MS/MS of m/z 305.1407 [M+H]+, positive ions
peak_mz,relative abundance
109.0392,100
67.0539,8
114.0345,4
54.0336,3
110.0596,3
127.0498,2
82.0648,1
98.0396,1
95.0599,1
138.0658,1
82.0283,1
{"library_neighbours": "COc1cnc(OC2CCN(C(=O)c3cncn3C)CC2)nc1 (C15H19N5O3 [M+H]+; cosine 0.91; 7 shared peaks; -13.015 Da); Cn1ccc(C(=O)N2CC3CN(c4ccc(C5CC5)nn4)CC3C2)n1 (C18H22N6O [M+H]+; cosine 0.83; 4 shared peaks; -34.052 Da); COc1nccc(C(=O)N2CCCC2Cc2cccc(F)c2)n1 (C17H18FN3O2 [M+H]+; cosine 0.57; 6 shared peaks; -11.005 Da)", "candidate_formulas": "C11H22F2O7 (+0.2 ppm), C15H17FN4O2 (-0.4 ppm), C8H14F2N10O (+4.6 ppm); 19 CHNOPSFCl formulas within 5 ppm", "formula": "C15H17FN4O2", "rdbe": "9", "groups": "amide, pyridine, pyrrolidine, pyrazole, aryl fluoride", "smiles": "Cn1nccc1C(=O)N1CCC(COc2ccc(F)cn2)C1", "instrument": "Orbitrap ID-X", "collision_energy": "60% (normalized)"}
